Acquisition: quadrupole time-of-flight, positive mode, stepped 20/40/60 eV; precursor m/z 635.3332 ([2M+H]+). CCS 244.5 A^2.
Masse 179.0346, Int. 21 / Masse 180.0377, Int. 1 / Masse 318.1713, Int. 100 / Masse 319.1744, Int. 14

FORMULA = C18H23NO4
PRECURSOR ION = C36H47N2O8+
FRAGMENTS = 318.1713 C18H24NO4+; 179.0346 C9H7O4+
SMILES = CC=CCC1CCCN(C(=O)c2cccc(OCC(=O)O)c2)C1
